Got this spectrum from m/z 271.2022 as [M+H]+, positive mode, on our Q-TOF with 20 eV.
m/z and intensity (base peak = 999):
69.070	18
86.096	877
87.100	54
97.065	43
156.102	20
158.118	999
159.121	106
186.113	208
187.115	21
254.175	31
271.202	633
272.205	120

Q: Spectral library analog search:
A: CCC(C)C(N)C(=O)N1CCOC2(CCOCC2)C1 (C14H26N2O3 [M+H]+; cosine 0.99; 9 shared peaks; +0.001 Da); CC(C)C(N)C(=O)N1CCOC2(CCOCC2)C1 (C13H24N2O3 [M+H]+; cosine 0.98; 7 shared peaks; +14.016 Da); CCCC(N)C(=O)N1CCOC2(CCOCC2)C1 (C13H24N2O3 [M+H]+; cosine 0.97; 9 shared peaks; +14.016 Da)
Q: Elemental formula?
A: C14H26N2O3
Q: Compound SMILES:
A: CCCCC(N)C(=O)N1CCOC2(CCOCC2)C1
